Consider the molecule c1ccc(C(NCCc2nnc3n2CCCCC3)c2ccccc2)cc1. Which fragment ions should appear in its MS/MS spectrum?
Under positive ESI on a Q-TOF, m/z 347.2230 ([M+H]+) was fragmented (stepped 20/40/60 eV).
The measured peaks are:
167.086	100	C13H11+
165.071	22	C13H9+
152.063	21
347.224	15	C22H27N4+
Ion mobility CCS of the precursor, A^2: 187.5
